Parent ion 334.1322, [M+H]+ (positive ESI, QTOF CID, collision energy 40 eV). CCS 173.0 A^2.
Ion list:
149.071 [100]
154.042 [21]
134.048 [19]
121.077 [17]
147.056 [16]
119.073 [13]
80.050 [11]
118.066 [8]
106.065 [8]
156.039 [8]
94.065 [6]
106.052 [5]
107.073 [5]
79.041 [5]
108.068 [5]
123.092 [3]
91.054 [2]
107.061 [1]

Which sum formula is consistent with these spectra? C17H20ClN3O2. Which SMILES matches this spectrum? COC(CNC(=O)NC(C)c1ccncc1)c1ccc(Cl)cc1.
